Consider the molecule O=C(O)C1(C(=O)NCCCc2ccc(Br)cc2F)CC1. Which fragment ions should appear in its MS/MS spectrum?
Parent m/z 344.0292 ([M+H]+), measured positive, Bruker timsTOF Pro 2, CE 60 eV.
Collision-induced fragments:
186.9560 | 100.0 / 136.0682 | 5.4 / 135.0604 | 12.3
134.0531 | 31.7 / 133.0451 | 6.0 / 108.0374 | 17.9
107.0297 | 6.2 / 95.0136 | 8.2
